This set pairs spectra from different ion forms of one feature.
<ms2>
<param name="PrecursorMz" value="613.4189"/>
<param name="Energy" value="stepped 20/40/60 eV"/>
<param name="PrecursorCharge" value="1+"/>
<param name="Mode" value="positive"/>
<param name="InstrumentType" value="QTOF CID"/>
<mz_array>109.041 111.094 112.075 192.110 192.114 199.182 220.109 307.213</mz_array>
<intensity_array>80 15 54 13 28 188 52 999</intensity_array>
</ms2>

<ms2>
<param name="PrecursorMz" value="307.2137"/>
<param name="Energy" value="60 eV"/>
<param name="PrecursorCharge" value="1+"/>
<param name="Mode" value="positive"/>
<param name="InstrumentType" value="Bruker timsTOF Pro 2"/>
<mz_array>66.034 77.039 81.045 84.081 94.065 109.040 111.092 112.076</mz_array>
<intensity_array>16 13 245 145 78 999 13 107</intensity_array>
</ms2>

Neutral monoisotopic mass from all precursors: 306.2058 from 613.4189 as [2M+H]+, 306.2064 from 307.2137 as [M+H]+.
- what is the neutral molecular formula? C16H26N4O2
- Top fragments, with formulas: from the [M+H]+ precursor, 112.076 C6H10NO+, 109.040 C5H5N2O+, 94.065 C6H8N+, 84.081 C5H10N+, 81.045 C4H5N2+
- Translate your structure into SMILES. Cc1nc(C(=O)N2CCC(C(=O)NC(C)C(C)C)CC2)c[nH]1
- What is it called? 1-(2-methyl-1H-imidazole-4-carbonyl)-N-(3-methylbutan-2-yl)piperidine-4-carboxamide
